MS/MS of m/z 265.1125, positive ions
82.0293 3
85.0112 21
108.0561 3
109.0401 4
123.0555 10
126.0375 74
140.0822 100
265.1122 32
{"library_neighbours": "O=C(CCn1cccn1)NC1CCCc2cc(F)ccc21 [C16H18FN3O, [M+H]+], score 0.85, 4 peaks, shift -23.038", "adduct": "[M+H]+", "neutral_mass": "264.1045", "formula": "C12H16N4OS", "fragments": "140.0822 C6H10N3O+; 126.0375 C6H8NS+; 123.0555 C6H7N2O+; 109.0401 C5H5N2O+", "smiles": "COc1nc(C)cc(NCc2sc(C)nc2C)n1", "instrument": "Bruker timsTOF Pro 2", "collision_energy": "stepped 20/40/60 eV", "ccs": "163.7"}
